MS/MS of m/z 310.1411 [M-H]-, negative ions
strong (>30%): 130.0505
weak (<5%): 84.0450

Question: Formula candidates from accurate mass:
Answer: C10H17F4N7 (+0.7 ppm), C14H21N3O5 (+0.8 ppm), C9H22ClN7O3 (+3.6 ppm), C12H20F3N3O3 (+8.7 ppm), C18H21N3S (+8.9 ppm); 27 CHNOPSFCl formulas within 10 ppm
Question: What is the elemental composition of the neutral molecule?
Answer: C14H21N3O5
Question: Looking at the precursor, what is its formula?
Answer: C14H20N3O5-
Question: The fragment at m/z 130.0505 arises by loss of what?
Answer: C9H12N2O2
Question: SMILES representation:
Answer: CCCc1noc(CCCC(=O)N2CCOC(C(=O)O)C2)n1
Question: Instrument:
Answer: Bruker timsTOF Pro 2
Question: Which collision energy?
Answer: 40 eV
Question: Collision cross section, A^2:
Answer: 189.4
